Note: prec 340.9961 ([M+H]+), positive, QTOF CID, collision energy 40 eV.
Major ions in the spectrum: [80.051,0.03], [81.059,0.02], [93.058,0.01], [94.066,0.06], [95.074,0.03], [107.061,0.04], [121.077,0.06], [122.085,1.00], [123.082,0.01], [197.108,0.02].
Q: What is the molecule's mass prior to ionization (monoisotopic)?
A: 339.9881
Q: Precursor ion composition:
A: C13H14BrN2O2S+
Q: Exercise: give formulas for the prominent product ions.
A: 122.085 C7H10N2+; 121.077 C7H9N2+; 107.061 C6H7N2+; 94.066 C6H8N+
Q: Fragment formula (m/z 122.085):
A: C7H10N2+
Q: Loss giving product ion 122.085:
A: C6H4BrO2S
Q: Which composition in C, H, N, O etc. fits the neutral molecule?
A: C13H13BrN2O2S
Q: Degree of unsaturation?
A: 8
Q: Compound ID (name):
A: 2-bromo-N-(2,6-dimethylpyridin-3-yl)benzene-1-sulfonamide
Q: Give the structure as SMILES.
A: Cc1ccc(NS(=O)(=O)c2ccccc2Br)c(C)n1
